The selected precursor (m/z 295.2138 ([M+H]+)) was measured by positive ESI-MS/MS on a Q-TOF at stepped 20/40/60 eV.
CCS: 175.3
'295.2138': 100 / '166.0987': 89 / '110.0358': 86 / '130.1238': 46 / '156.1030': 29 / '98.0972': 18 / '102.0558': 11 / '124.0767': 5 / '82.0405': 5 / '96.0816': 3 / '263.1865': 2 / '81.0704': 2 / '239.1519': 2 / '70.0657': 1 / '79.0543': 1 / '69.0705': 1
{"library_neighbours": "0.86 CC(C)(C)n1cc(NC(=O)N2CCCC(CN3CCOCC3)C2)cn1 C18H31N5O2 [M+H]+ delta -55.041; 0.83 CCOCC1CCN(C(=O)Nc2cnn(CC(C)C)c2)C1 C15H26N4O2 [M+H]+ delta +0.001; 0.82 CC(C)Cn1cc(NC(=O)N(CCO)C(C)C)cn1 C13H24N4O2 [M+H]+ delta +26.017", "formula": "C15H26N4O2", "fragments": "166.0987 C8H12N3O+, 156.1030 C8H14NO2+, 130.1238 C7H16NO+, 110.0358 C4H4N3O+, 98.0972 C6H12N+", "smiles": "COCC1CCCN(C(=O)Nc2cnn(CC(C)C)c2)C1"}
